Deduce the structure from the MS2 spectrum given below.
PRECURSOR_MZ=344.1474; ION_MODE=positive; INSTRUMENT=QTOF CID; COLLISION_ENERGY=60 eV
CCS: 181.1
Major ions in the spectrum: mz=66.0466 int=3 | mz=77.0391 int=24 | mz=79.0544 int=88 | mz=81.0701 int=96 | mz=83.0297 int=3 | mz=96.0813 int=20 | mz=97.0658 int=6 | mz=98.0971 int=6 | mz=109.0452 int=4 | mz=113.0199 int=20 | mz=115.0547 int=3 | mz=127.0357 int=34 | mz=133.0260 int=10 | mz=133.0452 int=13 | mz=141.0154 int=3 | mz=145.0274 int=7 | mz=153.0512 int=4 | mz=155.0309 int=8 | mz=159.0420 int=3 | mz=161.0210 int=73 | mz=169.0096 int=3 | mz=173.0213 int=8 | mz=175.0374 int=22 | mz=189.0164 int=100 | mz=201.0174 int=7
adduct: [M+H]+
neutral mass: 343.1395
fragments: 189.0164 C8H4F3O2+, 161.0210 C7H4F3O+, 127.0357 C7H5F2+, 81.0701 C6H9+, 79.0544 C6H7+
formula: C17H20F3NO3
smiles: C=CCOc1ccc(C(F)(F)F)cc1C(=O)NC1CCC(O)CC1
name: N-(4-hydroxycyclohexyl)-2-(prop-2-en-1-yloxy)-5-(trifluoromethyl)benzamide
